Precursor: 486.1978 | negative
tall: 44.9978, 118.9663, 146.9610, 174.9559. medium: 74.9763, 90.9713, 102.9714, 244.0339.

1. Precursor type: [M+HCOO]-
2. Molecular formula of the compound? C23H28FN5OS
3. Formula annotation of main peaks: 244.0339 C12H7FN3S-
4. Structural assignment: CN(C)CCCNC(=O)C1CCN(c2nc3ccc(-c4ccccc4F)nc3s2)CC1
5. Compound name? N-[3-(DIMETHYLAMINO)PROPYL]-1-[5-(2-FLUOROPHENYL)-[1,3]THIAZOLO[5,4-B]PYRIDIN-2-YL]PIPERIDINE-4-CARBOXAMIDE
6. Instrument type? Orbitrap ID-X, MSn scans merged into one pseudo-MS2
7. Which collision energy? stepped or merged NCE 15/20/40/60
